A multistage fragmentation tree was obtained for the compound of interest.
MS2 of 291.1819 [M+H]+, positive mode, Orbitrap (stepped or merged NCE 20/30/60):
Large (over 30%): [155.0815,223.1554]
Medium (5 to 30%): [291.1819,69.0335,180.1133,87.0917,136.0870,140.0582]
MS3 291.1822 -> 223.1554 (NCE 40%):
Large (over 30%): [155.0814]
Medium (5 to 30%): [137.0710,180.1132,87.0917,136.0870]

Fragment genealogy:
C15H23N4O2+ -(C4H4O)-> C11H19N4O+
What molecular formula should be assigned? C15H22N4O2. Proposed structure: CC(C)c1cc(C(=O)N2CCN(C(=O)C3CC3)CC2)n[nH]1.
